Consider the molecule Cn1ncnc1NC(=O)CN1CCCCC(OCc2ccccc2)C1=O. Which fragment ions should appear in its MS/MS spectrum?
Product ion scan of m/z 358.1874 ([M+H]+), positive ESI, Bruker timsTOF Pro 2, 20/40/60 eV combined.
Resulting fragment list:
[91.055,95] [C7H7+] [98.097,20] [C6H12N+] [114.092,6] [C6H12NO+] [189.114,23] [204.139,6] [C13H18NO+] [232.134,6] [C14H18NO2+] [260.129,100] [C15H18NO3+] [358.188,6] [C18H24N5O3+]
